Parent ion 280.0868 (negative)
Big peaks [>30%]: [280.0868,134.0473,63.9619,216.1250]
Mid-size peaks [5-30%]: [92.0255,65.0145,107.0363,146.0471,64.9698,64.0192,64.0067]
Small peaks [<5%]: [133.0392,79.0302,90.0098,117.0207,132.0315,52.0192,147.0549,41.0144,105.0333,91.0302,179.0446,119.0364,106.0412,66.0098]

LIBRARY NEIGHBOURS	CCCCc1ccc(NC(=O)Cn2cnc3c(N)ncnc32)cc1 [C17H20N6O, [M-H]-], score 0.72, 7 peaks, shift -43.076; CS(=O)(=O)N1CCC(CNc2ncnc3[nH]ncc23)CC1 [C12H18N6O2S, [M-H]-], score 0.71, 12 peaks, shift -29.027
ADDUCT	[M-H]-
FORMULA	C11H15N5O2S
PRECURSOR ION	C11H14N5O2S-
FRAGMENTS	216.1250 C11H14N5-, 134.0473 C5H4N5-, 63.9619 O2S-
GROUPS	sulfone; pyrazole; pyrimidine
SMILES	O=S1(=O)CCC(CNc2ncnc3[nH]ncc23)CC1
INSTRUMENT	Orbitrap ID-X, MSn scans merged into one pseudo-MS2
COLLISION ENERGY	merged NCE 20/30/40/45/60
